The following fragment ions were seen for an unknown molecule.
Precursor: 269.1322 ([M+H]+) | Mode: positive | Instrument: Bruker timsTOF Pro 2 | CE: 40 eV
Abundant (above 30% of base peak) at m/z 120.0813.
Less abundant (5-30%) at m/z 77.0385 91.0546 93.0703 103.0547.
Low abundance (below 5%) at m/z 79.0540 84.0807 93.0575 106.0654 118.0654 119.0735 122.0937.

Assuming [M+H]+, what neutral mass results? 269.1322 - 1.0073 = 268.1249 Da.
formula_candidates=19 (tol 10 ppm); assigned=C13H20N2O2S; error=+1.4 ppm; rdbe=5
The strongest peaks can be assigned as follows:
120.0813 C8H10N+, loss of C5H11NO2S
103.0547 C8H7+, loss of C5H14N2O2S
93.0703 C7H9+, loss of C6H12N2O2S
91.0546 C7H7+, loss of C6H14N2O2S
84.0807 C5H10N+, loss of C8H11NO2S; tetrahydropyridinium (piperidine type)
77.0385 C6H5+, loss of C7H16N2O2S; phenyl
The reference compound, Cc1cccc(NS(=O)(=O)N2CCCCC2)c1C, has the formula C13H20N2O2S.
